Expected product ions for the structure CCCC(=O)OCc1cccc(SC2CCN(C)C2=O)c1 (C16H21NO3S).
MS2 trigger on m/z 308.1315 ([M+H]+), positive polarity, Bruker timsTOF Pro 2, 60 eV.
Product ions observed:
68.0505 100 C4H6N+
91.0546 91 C7H7+
123.0269 76 C7H7S+
96.0444 50 C5H6NO+
121.0110 45 C7H5S+
129.0708 44 C10H9+
78.0475 43 C6H6+
137.0430 37 C8H9S+
77.0386 33 C6H5+
117.0698 26 C9H9+
175.0583 26 C11H11S+
128.0623 25
